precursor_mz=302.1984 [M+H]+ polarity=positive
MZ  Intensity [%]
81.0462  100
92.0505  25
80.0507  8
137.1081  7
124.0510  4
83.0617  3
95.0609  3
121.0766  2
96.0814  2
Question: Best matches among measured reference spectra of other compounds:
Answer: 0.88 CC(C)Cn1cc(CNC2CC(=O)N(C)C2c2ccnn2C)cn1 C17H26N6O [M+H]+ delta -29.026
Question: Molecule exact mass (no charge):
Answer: 301.1903
Question: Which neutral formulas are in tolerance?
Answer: C8H25ClFN9 (+1.9 ppm), C16H23N5O (+2.9 ppm), C15H28ClN3O (-3.2 ppm), C16H31NS2 (+4.4 ppm), C10H25F2N5O3 (-4.7 ppm); 10 CHNOPSFCl formulas within 10 ppm
Question: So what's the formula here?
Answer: C16H23N5O
Question: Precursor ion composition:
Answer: C16H24N5O+
Question: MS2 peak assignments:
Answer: 137.1081 C8H13N2+, 124.0510 C5H6N3O+, 92.0505 C6H6N+, 81.0462 C4H5N2+, 80.0507 C5H6N+
Question: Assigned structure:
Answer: CC(C)Cn1ccnc1CNC(=O)N(C)Cc1ccncc1
Question: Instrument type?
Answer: Bruker timsTOF Pro 2
Question: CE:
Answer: 60 eV
Question: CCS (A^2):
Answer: 172.8
